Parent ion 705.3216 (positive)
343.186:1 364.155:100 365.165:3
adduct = [2M+Na]+
formula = C18H20FN5O
rdbe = 11
instrument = Bruker timsTOF Pro 2
collision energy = 40 eV
ccs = 247.0
